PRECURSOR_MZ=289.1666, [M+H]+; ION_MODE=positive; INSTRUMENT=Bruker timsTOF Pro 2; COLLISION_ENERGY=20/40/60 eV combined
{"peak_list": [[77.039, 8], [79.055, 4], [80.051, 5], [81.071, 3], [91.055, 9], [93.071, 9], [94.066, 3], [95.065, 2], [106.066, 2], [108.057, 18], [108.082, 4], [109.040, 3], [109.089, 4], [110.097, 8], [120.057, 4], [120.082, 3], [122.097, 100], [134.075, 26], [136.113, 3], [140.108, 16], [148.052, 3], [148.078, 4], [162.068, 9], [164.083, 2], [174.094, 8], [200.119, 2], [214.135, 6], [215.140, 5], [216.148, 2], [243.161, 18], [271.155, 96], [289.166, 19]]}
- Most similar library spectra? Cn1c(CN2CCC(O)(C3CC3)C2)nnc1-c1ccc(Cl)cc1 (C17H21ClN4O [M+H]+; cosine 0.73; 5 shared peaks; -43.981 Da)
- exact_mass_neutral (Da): 288.1586
- Possible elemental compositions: C7H22ClFN8O (+1.4 ppm), C15H20N4O2 (+2.4 ppm), C8H17FN10O (+7.8 ppm); 15 CHNOPSFCl formulas within 10 ppm
- What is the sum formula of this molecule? C15H20N4O2
- What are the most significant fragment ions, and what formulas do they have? 271.155 C15H19N4O+, 122.097 C8H12N+, 108.057 C5H6N3+
- Candidate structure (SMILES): C(c1cc(-c2cnn(C)c2)no1)N1CCC(O)(C2CC2)C1
